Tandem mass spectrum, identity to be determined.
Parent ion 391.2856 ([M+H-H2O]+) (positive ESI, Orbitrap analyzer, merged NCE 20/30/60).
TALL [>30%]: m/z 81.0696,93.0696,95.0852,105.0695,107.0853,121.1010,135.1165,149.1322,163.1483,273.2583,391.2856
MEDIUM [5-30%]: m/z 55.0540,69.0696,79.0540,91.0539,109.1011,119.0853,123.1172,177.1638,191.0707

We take [M+H-H2O]+, so the intact neutral weighs 391.2856 + 17.0033 = 408.2889 Da.
The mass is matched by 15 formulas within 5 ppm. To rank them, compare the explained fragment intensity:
C24H40O5 +3.2 ppm, 100%
C25H36N4O -0.1 ppm, 95%
C15H34F2N10O +0.9 ppm, 95%
C22H37FN4O2 -2.9 ppm, 95%
Fragments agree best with C24H40O5, which has 5 rings plus double bonds and a +3.2 ppm error.
Fragment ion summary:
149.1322 C11H17+, loss of C13H22O4
121.1010 C9H13+, loss of C15H26O4
107.0853 C8H11+, loss of C16H28O4
93.0696 C7H9+, loss of C17H30O4
81.0696 C6H9+, loss of C18H30O4
Class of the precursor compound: Diterpenoids
Verdict: C=C1CCC2C(C)(C)C(O)CCC2(C)C1CCC(C)CCOC(=O)CCC(=O)O (formula C24H40O5).
